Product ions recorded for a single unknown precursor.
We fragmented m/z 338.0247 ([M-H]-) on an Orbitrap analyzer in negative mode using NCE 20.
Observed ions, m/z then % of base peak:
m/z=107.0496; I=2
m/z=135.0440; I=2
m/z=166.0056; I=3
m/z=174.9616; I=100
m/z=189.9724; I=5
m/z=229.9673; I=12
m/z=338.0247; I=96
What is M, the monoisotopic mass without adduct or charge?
339.0332
Write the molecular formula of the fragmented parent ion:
C15H13ClNO4S-
Major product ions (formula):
229.9673 C8H5ClNO3S-, 189.9724 C6H5ClNO2S-, 174.9616 C6H4ClO2S-
Can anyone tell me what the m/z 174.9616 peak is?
C6H4ClO2S-
Write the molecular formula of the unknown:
C15H14ClNO4S
Functional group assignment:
ester, sulfonamide, benzene ring, aryl chloride
Identify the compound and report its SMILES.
O=C(CNS(=O)(=O)c1ccc(Cl)cc1)OCc1ccccc1
